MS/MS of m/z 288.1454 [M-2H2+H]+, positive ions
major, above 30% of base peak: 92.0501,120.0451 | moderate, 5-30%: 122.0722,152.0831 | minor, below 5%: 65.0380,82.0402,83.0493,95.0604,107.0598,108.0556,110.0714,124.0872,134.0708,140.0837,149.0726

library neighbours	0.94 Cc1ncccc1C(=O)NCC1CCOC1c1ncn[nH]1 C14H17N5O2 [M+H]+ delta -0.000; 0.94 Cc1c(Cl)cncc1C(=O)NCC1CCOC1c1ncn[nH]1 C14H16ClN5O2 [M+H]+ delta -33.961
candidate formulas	C14H21N5O2 (-0.3 ppm), C9H22ClN9 (+2.6 ppm), C12H26N3O3P (-6.0 ppm), C12H20F3N5 (+8.0 ppm), C14H26FNO2S (+8.9 ppm); 10 CHNOPSFCl formulas within 10 ppm
formula	C14H21N5O2
smiles	Cc1noc(C2CCC(CNCc3cnn(C)c3C)O2)n1
instrument	Bruker timsTOF Pro 2
collision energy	40 eV
ccs	231.5
